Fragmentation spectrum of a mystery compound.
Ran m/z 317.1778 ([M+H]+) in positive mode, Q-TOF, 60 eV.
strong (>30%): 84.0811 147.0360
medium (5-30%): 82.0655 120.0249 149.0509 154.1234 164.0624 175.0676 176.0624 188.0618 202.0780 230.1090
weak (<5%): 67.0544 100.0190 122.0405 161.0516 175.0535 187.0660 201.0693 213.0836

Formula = C17H21FN4O
Groups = amide, aniline nitrogen, benzene ring, piperidine, pyrimidine, aryl fluoride
Name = N-[1-(6-fluoroquinazolin-4-yl)piperidin-3-yl]butanamide
Smiles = CCCC(=O)NC1CCCN(c2ncnc3ccc(F)cc23)C1
